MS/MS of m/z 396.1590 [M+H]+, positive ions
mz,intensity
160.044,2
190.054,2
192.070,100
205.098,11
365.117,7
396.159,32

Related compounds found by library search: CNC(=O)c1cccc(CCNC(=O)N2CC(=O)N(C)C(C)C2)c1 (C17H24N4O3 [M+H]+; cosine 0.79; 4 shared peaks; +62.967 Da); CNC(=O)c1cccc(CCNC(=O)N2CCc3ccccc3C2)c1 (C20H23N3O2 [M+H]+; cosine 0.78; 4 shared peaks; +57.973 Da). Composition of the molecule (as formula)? C18H25N3O5S. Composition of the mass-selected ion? C18H26N3O5S+. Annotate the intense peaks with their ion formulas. 365.117 C17H21N2O5S+; 205.098 C11H13N2O2+; 192.070 C7H14NO3S+. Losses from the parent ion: CH5N (methylamine) to 365.117. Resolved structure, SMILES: CNC(=O)c1cccc(CCNC(=O)N2CC3C(OC)CS(=O)(=O)C3C2)c1. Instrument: Bruker timsTOF Pro 2. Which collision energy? 20 eV. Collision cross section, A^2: 181.0.
